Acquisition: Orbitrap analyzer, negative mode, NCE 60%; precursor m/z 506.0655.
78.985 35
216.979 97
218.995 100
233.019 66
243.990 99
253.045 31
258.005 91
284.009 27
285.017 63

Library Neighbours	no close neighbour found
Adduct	[M+Cl]-
Formula	C17H19F2N7O3S2
Fragments	78.985 CH3O2S-
Name	NVP-QAV-572
Smiles	Cc1nc(NC(=O)NCCc2nnn(CCF)n2)sc1-c1ccc(S(C)(=O)=O)c(F)c1
